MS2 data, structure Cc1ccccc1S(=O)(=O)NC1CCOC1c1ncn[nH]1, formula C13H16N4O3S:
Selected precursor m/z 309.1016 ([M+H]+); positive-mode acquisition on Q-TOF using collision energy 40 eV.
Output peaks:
65.0391:26 70.0401:26 77.0392:49 82.0407:29 83.0482:23 91.0550:999 96.0199:69 96.0562:31 108.0566:32 110.0721:201 111.0272:69 120.0568:51 123.0677:82 124.0745:54 135.0674:122 137.0825:108 138.0669:51 139.0224:27
Ion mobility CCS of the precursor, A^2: 164.0
